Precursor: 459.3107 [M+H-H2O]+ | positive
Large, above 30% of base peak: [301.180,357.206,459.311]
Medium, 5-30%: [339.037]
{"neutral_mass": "476.3138", "formula": "C28H44O6", "fragments": "357.206 C22H29O4+, 301.180 C19H25O3+", "class": "Bile acids, alcohols and derivatives", "groups": "ketone; alcohol; steroid-type tetracycle", "name": "Ergosta-7,24(28)-dien-6-one, 2,3,14,20,22-pentahydroxy-, (2beta,3beta,5beta,22R)-", "smiles": "C=C(CC(O)C(C)(O)C1CCC2(O)C3=CC(=O)C4CC(O)C(O)CC4(C)C3CCC12C)C(C)C", "instrument": "Orbitrap ID-X", "collision_energy": "NCE 20"}
